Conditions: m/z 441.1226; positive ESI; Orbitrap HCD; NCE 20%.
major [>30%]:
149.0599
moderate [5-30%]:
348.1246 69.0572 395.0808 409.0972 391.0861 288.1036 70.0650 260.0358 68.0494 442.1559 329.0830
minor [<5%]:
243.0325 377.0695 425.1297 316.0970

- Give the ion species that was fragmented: [M+H]+
- Composition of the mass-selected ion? C23H22ClN2O5+
- What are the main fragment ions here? 409.0972 C22H18ClN2O4+, 395.0808 C21H16ClN2O4+, 391.0861 C22H16ClN2O3+, 348.1246 C21H18NO4+, 149.0599 C9H9O2+
- Calculated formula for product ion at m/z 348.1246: C21H18NO4+
- Write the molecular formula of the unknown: C23H21ClN2O5
- Structural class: Harmala alkaloids
- Structural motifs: ester, amide, methoxy, benzene ring, indole
- SMILES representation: COC(=O)c1ccc(C2c3[nH]c4ccccc4c3CC(C(=O)OC)N2C(=O)CCl)cc1
- Name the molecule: RSL3
